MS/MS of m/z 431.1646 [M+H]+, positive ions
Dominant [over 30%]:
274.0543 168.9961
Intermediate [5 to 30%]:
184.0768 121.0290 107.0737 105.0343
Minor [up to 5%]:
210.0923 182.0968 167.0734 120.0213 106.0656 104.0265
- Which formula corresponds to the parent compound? C22H26N2O5S
- Main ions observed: 274.0543 C14H12NO3S+, 184.0768 C12H10NO+, 168.9961 C7H5O3S+, 107.0737 C7H9N+, 105.0343 C7H5O+
- Ring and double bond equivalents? 11
- SMILES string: CCOC(=O)C1CCN(C(=O)c2cccc(S(=O)(=O)N(C)c3ccccc3)c2)CC1
- Compound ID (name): ethyl 1-{3-[methyl(phenyl)sulfamoyl]benzoyl}piperidine-4-carboxylate
- MS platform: Bruker timsTOF Pro 2
- Collision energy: 40 eV
- CCS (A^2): 201.4
